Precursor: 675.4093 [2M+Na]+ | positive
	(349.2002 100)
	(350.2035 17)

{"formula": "C19H26N4O", "instrument": "Bruker timsTOF Pro 2", "collision_energy": "60 eV", "ccs": "290.0"}
